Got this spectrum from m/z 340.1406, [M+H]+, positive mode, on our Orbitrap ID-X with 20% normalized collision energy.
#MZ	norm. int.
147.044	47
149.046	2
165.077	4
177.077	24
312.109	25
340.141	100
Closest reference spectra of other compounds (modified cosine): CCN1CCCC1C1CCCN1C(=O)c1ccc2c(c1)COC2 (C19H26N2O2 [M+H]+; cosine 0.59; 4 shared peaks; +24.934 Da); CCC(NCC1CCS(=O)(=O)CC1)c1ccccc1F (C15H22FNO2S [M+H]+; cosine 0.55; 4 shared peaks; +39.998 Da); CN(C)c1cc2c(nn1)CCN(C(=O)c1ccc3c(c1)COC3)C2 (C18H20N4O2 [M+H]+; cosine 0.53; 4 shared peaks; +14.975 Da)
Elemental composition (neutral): C17H17N5O3
MS2 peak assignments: 312.109 C15H14N5O3+; 177.077 C8H9N4O+; 165.077 C7H9N4O+; 147.044 C9H7O2+
Which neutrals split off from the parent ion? C2H4 (ethylene) to 312.109
Inferred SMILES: C(C)Oc1nccn2c(CNC(=O)c3ccc(C(C)=O)cc3)nnc12
